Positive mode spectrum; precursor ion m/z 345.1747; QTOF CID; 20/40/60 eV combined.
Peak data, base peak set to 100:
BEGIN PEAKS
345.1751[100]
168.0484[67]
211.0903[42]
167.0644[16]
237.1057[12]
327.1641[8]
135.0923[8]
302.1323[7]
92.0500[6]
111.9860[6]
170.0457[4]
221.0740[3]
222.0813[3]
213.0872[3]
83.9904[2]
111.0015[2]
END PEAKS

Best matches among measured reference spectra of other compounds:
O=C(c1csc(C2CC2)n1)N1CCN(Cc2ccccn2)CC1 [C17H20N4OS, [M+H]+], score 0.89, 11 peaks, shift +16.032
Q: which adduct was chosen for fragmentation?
[M+H]+
Possible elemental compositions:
C18H24N4OS (+1.0 ppm), C17H26ClFN2O2 (+2.1 ppm), C15H25FN4O2S (-2.3 ppm), C13H28O10 (-2.4 ppm), C20H25ClN2O (+5.5 ppm); 50 CHNOPSFCl formulas within 10 ppm
From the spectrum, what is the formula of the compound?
C18H24N4OS
What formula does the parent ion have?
C18H25N4OS+
Which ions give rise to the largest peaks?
327.1641 C18H23N4S+; 302.1323 C16H20N3OS+; 237.1057 C12H17N2OS+; 211.0903 C10H15N2OS+; 168.0484 C8H10NOS+; 167.0644 C8H11N2S+; 135.0923 C8H11N2+; 92.0500 C6H6N+
Neutral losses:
H2O (water) to 327.1641
Report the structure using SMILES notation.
c1(C(=O)N2CCN(Cc3ccccn3)CC2)csc(C(C)(C)C)n1
